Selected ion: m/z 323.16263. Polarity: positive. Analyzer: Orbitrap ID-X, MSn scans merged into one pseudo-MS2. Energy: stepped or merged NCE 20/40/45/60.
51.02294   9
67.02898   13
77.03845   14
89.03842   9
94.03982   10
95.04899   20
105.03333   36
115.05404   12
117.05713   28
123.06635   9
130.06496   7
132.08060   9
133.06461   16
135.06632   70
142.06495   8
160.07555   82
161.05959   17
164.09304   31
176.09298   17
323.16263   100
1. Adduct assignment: [M+H]+
2. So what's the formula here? C17H18N6O
3. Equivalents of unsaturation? 12
4. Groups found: pyridine; piperidine
5. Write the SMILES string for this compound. n1ccn2c(C)nnc2c1N1CC2CC(C1)c1cccc(=O)n1C2
6. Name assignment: 11-{3-methyl-[1,2,4]triazolo[4,3-a]pyrazin-8-yl}-7,11-diazatricyclo[7.3.1.0^{2,7}]trideca-2,4-dien-6-one
